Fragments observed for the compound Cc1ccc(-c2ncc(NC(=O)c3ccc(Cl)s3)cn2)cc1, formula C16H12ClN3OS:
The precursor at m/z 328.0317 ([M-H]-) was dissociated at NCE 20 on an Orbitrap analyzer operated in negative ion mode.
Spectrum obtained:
major [> 30 %]: [328.031 [C16H11ClN3OS-]]
moderate [5–30 %]: [116.957 [C4H2ClS-]]
minor [≤ 5 %]: [210.067 [C12H8N3O-] / 292.055 [C16H10N3OS-]]
